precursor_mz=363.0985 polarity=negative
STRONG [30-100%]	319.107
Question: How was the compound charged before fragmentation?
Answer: [M-H]-
Question: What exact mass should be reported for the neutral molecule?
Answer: 364.1059
Question: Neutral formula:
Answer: C20H16N2O5
Question: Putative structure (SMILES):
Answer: c12cc3c(O)cccc3nc1-c1cc3c(c(=O)n1C2)COC(=O)C3(O)CC
Question: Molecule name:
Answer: 10-Hydroxycamptothecin
Question: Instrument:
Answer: Orbitrap ID-X
Question: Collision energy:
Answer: NCE 20%
